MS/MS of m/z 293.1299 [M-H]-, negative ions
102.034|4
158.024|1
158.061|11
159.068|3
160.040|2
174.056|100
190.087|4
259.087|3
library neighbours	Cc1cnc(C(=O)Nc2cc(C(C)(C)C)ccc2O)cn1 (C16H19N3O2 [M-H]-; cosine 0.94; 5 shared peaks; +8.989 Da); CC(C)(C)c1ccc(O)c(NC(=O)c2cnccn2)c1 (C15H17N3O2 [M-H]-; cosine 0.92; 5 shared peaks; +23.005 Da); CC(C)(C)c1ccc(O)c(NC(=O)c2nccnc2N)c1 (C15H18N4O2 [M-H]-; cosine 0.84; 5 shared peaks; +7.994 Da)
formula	C18H18N2O2
precursor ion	C18H17N2O2-
fragments	259.087 C17H11N2O-; 190.087 C11H12NO2-; 174.056 C10H8NO2-; 158.061 C10H8NO-; 102.034 C7H4N-
groups	amide; phenol; nitrile; benzene ring
smiles	CC(C)(C)c1ccc(O)c(NC(=O)c2ccc(C#N)cc2)c1
instrument	Bruker timsTOF Pro 2
collision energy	60 eV
ccs	176.9
